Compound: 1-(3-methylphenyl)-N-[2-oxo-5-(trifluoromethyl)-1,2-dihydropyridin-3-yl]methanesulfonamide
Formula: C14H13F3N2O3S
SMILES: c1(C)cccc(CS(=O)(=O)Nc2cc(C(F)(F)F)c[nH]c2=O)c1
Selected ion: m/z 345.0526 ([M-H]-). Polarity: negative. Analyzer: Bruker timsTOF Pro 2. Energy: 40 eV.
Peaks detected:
strong (>30%): 176.020 177.028
medium (5-30%): 63.964 148.026 157.022
weak (<5%): 149.008
CCS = 165.7
